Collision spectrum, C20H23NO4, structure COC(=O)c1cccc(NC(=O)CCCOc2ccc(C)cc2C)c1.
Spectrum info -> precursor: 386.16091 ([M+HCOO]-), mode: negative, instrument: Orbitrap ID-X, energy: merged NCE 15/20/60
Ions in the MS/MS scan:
strong (>30%): 121.06522
medium (5-30%): 44.99768 340.15495
